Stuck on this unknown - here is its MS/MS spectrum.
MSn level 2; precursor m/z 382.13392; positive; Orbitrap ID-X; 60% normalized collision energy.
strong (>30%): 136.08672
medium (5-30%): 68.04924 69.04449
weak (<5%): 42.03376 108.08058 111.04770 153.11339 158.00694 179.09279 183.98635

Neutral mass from [M+H]+: 382.13392 - 1.0073 = 381.1266 Da.
Mass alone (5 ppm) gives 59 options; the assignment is C16H20FN5O3S, error -1.2 ppm, RDBE 9.
Fragment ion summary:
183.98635 C7H3FNO2S+, loss of C9H18N4O
158.00694 C6H5FNOS+, loss of C10H16N4O2
136.08672 C7H10N3+, loss of C9H11FN2O3S
69.04449 C3H5N2+, loss of C13H16FN3O3S
68.04924 C4H6N+, loss of C12H15FN4O3S
Annotated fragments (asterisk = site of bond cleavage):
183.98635 *CS(=O)(=O)c1cc(F)ccc1N*
136.08672 *C1CCCn2nc(C)nc21
Our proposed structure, CCS(=O)(=O)c1cc(F)ccc1NC(=O)NC1CCCn2nc(C)nc21, matches the formula C16H20FN5O3S.
Some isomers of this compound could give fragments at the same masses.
